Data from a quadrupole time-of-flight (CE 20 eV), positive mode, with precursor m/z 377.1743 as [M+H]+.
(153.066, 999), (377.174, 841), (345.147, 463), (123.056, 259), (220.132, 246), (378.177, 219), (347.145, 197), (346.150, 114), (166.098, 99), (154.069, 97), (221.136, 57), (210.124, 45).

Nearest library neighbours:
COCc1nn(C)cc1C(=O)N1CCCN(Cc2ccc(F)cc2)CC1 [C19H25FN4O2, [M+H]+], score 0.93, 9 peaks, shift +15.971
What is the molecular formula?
C19H25ClN4O2
Which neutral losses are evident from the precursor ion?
CH4O (methanol) to 345.147
Structure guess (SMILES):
c1cc(CN2CCCN(C(=O)c3cn(C)nc3COC)CC2)ccc1Cl
